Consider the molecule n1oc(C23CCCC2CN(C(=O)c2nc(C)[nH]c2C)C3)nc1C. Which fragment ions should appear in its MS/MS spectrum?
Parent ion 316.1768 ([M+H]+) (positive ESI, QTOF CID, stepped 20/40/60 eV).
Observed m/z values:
{"peak_mz": [82.029,95.061,110.097,123.056,194.130,316.177],
 "rel_int": [6,6,2,100,28,63]}
Collision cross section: 174.2
